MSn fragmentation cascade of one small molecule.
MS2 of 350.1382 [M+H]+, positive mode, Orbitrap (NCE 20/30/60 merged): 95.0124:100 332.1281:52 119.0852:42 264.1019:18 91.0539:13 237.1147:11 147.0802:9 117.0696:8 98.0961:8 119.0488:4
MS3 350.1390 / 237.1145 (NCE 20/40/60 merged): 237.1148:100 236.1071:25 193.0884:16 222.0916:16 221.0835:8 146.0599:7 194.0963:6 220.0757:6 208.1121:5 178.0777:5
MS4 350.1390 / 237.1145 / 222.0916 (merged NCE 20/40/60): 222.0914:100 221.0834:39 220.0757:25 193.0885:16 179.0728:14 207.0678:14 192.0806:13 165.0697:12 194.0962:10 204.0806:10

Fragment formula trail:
C21H20NO4+, minus C5H5O3 gives C16H15NO+, minus CH3 gives C15H12NO+
FORMULA: C21H19NO4
SMILES: Cc1ccc(C(=O)C(C)Oc2cccc(NC(=O)c3ccco3)c2)cc1
